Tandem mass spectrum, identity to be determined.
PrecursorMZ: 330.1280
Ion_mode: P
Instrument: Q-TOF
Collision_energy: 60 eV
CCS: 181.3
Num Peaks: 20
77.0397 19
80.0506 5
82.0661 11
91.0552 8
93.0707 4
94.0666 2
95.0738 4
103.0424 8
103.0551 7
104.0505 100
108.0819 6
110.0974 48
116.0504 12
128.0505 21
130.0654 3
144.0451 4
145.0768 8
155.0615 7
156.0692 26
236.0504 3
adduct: [M+H]+
formula: C17H19N3O2S
smiles: O=S(=O)(c1cnc(-c2ccccc2)nc1)N1CCCC2(CC2)C1
